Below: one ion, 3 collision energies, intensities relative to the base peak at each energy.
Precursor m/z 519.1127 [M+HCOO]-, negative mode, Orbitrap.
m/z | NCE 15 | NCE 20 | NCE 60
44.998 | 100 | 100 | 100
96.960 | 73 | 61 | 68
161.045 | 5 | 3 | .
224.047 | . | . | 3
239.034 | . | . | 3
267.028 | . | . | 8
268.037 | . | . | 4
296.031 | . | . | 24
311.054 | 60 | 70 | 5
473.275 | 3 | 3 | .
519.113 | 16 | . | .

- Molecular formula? C23H22O11
- Chemical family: Phenylpropanoids and polyketides > Isoflavonoids > Isoflavonoid O-glycosides
- NPClassifier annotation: Shikimates and Phenylpropanoids > Isoflavonoids
- Structure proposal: COc1c2c(cc3occ(-c4ccc(OC5OC(CO)C(O)C(O)C5O)cc4)c(=O)c13)OCO2
- Best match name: 5-Methoxy-4'-(beta-D-glucopyranosyloxy)-6,7-(methylenedioxy)isoflavone
- Which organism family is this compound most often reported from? Iridaceae
